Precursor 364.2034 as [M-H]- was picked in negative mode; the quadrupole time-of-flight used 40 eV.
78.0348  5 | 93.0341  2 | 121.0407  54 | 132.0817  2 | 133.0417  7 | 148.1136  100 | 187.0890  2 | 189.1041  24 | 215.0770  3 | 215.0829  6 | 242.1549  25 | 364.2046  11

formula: C22H27N3O2
groups: amide, benzene ring, pyridine, piperidine
smiles: CC(C)(C)c1ccc(NC(=O)C2CCN(C(=O)c3ccccn3)CC2)cc1
